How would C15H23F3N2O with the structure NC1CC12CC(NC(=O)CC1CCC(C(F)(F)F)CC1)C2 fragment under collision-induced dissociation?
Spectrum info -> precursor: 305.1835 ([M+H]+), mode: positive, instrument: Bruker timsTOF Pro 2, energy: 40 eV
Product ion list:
{204.1392, 10%}
{165.0896, 15%}
{145.0826, 100%}
{125.0760, 30%}
{123.0426, 12%}
{113.1067, 5%}
{105.0711, 9%}
{103.0371, 7%}
{97.0465, 13%}
{96.0814, 93%}
{84.0815, 68%}
{79.0551, 12%}
CCS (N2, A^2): 178.1
